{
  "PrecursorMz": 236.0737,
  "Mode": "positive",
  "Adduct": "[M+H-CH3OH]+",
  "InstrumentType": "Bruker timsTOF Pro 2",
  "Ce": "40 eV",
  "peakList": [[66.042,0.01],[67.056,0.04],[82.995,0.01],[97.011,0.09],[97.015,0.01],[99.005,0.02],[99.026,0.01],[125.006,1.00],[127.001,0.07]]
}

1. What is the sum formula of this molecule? C13H17NO3S
2. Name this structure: methyl 3-cyclopropyl-3-[(3-methylthiophen-2-yl)formamido]propanoate
3. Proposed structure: COC(=O)CC(NC(=O)c1sccc1C)C1CC1
